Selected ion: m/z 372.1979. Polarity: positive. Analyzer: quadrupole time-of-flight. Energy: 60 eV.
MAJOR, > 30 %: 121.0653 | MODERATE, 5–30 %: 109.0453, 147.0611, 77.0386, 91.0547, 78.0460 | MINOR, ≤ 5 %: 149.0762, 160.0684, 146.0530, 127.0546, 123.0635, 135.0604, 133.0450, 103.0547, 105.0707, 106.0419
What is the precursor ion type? [M+H]+
Which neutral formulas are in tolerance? C22H26FNO3 (+2.6 ppm), C22H29NO2S (-3.4 ppm), C13H31FN5O2PS (-3.7 ppm), C20H23F2N5 (-4.1 ppm), C15H31F2N3OS2 (+8.0 ppm); 51 CHNOPSFCl formulas within 10 ppm
Predicted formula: C22H26FNO3
Label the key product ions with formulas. 160.0684 C11H9F+; 149.0762 C10H10F+; 147.0611 C10H8F+; 121.0653 C8H9O+; 109.0453 C7H6F+; 91.0547 C7H7+; 78.0460 C6H6+; 77.0386 C6H5+
Are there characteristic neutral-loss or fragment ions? 121.0653 = methoxybenzyl; 109.0453 = fluorobenzyl; 91.0547 = benzyl/tropylium; 77.0386 = phenyl
Common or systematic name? N-{[4-(3-fluorophenyl)oxan-4-yl]methyl}-3-(4-methoxyphenyl)propanamide
Output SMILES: COc1ccc(CCC(=O)NCC2(c3cccc(F)c3)CCOCC2)cc1
